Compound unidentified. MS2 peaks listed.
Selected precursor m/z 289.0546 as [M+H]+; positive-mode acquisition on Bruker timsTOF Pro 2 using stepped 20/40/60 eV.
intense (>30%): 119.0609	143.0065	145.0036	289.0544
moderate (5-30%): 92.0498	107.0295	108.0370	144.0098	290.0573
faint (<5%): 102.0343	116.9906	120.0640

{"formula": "C15H10ClFN2O", "rdbe": "11", "groups": "amide; nitrile; benzene ring; aryl fluoride; aryl chloride", "smiles": "N#Cc1cccc(NC(=O)Cc2c(F)cccc2Cl)c1"}
